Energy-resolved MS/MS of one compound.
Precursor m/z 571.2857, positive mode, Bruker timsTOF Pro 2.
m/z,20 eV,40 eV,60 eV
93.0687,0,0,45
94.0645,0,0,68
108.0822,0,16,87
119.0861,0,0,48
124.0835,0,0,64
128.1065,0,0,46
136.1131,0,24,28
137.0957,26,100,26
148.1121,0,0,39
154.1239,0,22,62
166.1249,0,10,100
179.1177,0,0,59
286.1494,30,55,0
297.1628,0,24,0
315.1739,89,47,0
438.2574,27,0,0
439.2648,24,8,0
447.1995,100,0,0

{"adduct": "[2M+H]+", "formula": "C14H23NO3S", "smiles": "O=S(=O)(CC1CCC1)N1CC2(CCCO2)C1C1CC1"}
